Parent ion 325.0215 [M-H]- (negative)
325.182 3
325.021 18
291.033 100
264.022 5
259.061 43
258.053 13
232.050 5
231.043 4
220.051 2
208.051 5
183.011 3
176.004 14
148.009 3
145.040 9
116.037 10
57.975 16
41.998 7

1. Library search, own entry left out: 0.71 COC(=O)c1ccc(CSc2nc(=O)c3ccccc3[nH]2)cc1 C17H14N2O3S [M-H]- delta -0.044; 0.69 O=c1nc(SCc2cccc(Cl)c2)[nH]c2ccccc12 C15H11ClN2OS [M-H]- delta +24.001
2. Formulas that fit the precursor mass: C12H14ClF2O4P (+0.5 ppm), C15H10N4OS2 (-2.5 ppm), C15H16ClO2PS (-2.9 ppm); 57 CHNOPSFCl formulas within 5 ppm
3. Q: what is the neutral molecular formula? C15H10N4OS2
4. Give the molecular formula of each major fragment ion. 176.004 C8H4N2OS-, 145.040 C8H5N2O-, 116.037 C7H4N2-, 41.998 CNO-
5. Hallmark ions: 41.998 = cyanate
6. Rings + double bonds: 13
7. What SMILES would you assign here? O=c1nc(SCc2cccc3nsnc23)[nH]c2ccccc12
8. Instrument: Orbitrap ID-X, MSn scans merged into one pseudo-MS2
9. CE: stepped or merged NCE 20/30/40/60
